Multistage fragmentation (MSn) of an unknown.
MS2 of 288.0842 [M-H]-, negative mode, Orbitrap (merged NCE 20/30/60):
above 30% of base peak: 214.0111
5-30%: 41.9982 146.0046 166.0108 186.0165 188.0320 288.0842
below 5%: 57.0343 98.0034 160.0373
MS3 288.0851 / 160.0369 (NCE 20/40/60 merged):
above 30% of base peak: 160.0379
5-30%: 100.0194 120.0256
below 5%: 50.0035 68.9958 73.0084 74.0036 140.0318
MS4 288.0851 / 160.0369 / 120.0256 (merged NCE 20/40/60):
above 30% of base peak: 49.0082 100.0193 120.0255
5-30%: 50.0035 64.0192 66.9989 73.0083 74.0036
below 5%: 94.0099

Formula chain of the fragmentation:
C13H13F3NO3-, minus C6H8O3 gives C7H5F3N-, minus F2H2 gives C7H3FN-
formula	C13H14F3NO3
smiles	C(C)(C)(C)OC(=O)Nc1cc(C=O)cc(C(F)(F)F)c1
